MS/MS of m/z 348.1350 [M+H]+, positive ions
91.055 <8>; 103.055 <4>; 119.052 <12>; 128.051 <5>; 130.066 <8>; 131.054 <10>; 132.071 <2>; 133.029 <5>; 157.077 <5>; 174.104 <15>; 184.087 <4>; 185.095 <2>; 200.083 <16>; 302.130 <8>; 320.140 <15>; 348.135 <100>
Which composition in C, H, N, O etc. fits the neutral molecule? C20H17N3O3. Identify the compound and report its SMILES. Cc1cnn(-c2ccccc2)c1NC(=O)C1Cc2ccccc2C(=O)O1. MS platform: Bruker timsTOF Pro 2. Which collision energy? stepped 20/40/60 eV. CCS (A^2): 180.2.
